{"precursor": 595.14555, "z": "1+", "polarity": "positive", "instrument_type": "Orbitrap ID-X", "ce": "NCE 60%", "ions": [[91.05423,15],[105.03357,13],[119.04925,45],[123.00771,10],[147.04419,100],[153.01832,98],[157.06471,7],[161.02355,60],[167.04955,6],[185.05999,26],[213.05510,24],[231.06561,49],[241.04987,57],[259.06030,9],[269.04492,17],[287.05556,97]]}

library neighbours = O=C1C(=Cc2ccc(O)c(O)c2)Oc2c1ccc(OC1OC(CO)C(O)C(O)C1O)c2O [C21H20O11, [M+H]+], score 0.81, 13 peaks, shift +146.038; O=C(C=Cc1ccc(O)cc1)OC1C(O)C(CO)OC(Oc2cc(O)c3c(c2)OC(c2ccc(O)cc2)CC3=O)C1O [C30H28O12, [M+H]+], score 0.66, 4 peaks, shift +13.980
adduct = [M+H]+
neutral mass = 594.1373
formula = C30H26O13
class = Phenylpropanoids and polyketides > Flavonoids > Flavonoid glycosides
smiles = c1(C=CC(=O)OCC2OC(Oc3ccc4c(=O)cc(-c5ccc(O)c(O)c5)oc4c3O)C(O)C(O)C2O)ccc(O)cc1
